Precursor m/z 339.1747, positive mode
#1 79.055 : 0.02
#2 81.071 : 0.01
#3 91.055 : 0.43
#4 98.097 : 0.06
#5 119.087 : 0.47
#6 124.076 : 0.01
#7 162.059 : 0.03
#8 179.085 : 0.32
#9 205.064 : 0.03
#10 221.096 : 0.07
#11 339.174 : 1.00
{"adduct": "[M+H]+", "formula": "C17H26N2O3S", "fragments": "119.087 C9H11+; 98.097 C6H12N+", "smiles": "c1cccc(C(C)(C)CC(=O)N2CCC(CS(N)(=O)=O)CC2)c1", "instrument": "Bruker timsTOF Pro 2", "collision_energy": "20/40/60 eV combined", "ccs": "180.9"}
